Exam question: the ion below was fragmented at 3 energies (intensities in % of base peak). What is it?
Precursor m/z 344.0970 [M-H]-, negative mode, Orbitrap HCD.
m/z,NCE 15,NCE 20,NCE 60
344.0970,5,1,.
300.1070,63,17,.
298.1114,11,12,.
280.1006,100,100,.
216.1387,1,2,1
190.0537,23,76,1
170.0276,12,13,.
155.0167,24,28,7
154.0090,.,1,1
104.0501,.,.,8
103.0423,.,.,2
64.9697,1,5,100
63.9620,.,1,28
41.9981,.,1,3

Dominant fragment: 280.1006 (C14H18NO3S-) at low energy, 64.9697 (HO2S-) at high energy.
1. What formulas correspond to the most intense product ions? 300.1070 C14H19FNO3S-, 280.1006 C14H18NO3S-, 190.0537 C7H12NO3S-, 170.0276 C7H8NO2S-, 155.0167 C7H7O2S-, 64.9697 HO2S-, 63.9620 O2S-
2. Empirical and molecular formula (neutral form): C15H20FNO5S
3. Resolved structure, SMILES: Cc1cc(C(=O)O)c(F)c(S(=O)(=O)NCC2CCOCC2C)c1
